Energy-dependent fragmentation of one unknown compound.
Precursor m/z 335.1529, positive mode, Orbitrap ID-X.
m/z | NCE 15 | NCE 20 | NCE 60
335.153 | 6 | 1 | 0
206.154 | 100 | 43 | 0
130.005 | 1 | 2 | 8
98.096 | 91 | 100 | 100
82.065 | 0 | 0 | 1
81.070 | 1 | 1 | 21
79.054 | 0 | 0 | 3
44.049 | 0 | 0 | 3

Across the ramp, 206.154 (C13H20NO+) is the base peak at the low end and 98.096 (C6H12N+) at the high end.
The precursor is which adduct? [M+H]+. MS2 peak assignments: 206.154 C13H20NO+; 98.096 C6H12N+; 81.070 C6H9+. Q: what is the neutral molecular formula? C18H23ClN2O2. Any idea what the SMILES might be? O=C(C1CC=CCC1)N1CCC(COc2ccncc2Cl)CC1.
